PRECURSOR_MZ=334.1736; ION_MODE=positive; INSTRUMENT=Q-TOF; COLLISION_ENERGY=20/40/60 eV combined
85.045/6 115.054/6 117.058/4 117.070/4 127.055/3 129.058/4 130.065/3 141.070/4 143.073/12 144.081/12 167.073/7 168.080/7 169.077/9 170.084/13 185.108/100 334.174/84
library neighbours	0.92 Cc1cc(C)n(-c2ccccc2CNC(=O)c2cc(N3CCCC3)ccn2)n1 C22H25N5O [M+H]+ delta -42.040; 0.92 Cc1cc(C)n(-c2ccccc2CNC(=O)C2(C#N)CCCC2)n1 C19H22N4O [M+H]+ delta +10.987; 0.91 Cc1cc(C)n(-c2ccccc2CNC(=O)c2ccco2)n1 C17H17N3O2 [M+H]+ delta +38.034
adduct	[M+H]+
neutral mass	333.1653
formula	C18H21F2N3O
fragments	170.084 C11H10N2+; 168.080 C12H10N+; 167.073 C12H9N+; 144.081 C10H10N+; 143.073 C10H9N+; 129.058 C9H7N+; 117.058 C8H7N+; 85.045 C5H6F+
smiles	Cc1cc(C)n(-c2ccccc2CNC(=O)C2CCC(F)(F)C2)n1
